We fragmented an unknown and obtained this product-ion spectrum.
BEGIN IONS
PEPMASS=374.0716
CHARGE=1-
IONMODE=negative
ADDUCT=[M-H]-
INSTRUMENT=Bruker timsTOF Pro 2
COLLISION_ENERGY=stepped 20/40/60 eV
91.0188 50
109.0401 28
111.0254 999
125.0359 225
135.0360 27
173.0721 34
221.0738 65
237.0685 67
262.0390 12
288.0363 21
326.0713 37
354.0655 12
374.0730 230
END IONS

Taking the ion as [M-H]-, the neutral mass is 374.0716 + 1.0073 = 375.0789 Da.
A 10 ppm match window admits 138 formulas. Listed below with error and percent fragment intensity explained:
C11H14F5N5O2S +0.1 ppm, 100%
C18H15ClFN3O3 +0.7 ppm, 100%
C17H15FN3O4P +1.2 ppm, 100%
C16H11F2N5O4 +2.6 ppm, 100%
No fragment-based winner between C18H15ClFN3O3 and C16H11F2N5O4; C18H15ClFN3O3 is assigned (+0.7 ppm, RDBE 12).
Given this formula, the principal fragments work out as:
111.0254 C6H4FO-, loss of C12H10ClN3O2
91.0188 C6H3O-, loss of C12H11ClFN3O2
Taken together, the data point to CCC(Oc1ccccc1F)C(=O)Nc1nonc1-c1ccc(Cl)cc1 (C18H15ClFN3O3).
